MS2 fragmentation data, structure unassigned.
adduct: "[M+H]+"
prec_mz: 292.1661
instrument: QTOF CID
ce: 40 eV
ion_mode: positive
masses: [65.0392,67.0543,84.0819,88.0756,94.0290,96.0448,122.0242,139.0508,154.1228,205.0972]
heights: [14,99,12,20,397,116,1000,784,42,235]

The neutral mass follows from [M+H]+ as 292.1661 - 1.0073 = 291.1588 Da.
Mass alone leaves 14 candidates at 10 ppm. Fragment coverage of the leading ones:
C8H21N9OS -0.5 ppm, 63%
C15H21N3O3 +1.8 ppm, 100%
C10H22ClN7O +4.8 ppm, 85%
Record: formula C15H21N3O3; mass accuracy +1.8 ppm; RDBE 7; chosen by fragment support.
Observed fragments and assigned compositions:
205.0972 C11H13N2O2+, loss of C4H9NO
154.1228 C9H16NO+, loss of C6H6N2O2
139.0508 C6H7N2O2+, loss of C9H15NO
122.0242 C6H4NO2+, loss of C9H18N2O
96.0448 C5H6NO+, loss of C10H16N2O2
94.0290 C5H4NO+, loss of C10H18N2O2
67.0543 C5H7+, loss of C10H15N3O3
Cleavage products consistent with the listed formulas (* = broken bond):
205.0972 *C1CCCC1NC(=O)c1cncc(O)c1
154.1228 *C1CCCC1N1CCC(O)C1
139.0508 *NC(=O)c1cncc(O)c1
122.0242 *C(=O)c1cncc(O)c1
The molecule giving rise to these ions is O=C(NC1CCCC1N1CCC(O)C1)c1cncc(O)c1 (C15H21N3O3).
WARNING: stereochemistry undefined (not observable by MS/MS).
